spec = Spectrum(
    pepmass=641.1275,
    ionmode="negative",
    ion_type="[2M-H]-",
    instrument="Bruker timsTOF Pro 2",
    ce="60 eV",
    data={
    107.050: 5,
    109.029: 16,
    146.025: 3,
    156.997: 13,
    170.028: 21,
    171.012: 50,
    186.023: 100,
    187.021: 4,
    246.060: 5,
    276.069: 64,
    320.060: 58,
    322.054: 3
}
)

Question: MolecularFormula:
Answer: C15H15NO5S
Question: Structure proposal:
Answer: COc1cccc(S(=O)(=O)NCc2ccc(C(=O)O)cc2)c1
